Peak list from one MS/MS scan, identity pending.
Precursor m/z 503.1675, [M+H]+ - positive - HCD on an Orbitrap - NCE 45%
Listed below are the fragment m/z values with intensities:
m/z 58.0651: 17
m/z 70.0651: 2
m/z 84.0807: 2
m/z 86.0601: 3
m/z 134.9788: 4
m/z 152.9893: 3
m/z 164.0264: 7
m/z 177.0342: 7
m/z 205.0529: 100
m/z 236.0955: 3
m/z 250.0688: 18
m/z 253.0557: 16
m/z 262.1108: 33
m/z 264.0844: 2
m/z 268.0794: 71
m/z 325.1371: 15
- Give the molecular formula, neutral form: C28H27ClN4OS
- Can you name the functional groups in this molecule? tertiary amine, aniline nitrogen, benzene ring, pyridine, aryl chloride
- Proposed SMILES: Cc1ccc(NCCN(C)CCNc2ccnc3cc(Cl)ccc23)c2c(=O)c3ccccc3sc12
